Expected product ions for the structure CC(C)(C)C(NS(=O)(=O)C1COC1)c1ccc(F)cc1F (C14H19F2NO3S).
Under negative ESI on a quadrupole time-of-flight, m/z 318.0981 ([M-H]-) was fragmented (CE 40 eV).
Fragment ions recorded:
strong (>30%): 120.996 [C3H5O3S-]
medium (5-30%): 93.015 [C6H2F-] 113.021 [C6H3F2-] 203.995 [C7H4F2NO2S-]
weak (<5%): 63.963 [O2S-] 90.987 [C2H3O2S-]
